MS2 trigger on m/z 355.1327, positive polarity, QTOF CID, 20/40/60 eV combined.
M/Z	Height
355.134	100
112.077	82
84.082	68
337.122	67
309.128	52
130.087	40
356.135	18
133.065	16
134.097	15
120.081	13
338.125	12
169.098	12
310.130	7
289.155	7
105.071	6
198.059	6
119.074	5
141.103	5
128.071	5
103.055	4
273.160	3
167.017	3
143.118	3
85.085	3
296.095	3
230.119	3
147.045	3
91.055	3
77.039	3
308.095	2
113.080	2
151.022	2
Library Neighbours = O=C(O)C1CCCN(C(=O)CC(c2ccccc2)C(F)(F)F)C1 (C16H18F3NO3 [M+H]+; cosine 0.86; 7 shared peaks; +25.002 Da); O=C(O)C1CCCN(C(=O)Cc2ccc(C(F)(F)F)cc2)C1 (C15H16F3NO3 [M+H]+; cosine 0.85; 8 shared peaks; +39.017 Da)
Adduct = [M+H]+
Neutral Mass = 354.1249
Candidate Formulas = C16H22N2O5S (+1.4 ppm), C11H20ClF5N4O (+2.4 ppm), C14H19ClF4N4 (+5.6 ppm), C16H22F4O2S (-6.3 ppm), C13H18N6O6 (-9.5 ppm); 90 CHNOPSFCl formulas within 10 ppm
Formula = C16H22N2O5S
Neutral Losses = H2O (water) to 337.122; CH2O2 (formic acid (or H2O + CO)) to 309.128
Smiles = CNS(=O)(=O)c1ccc(CCC(=O)N2CCCC(C(=O)O)C2)cc1
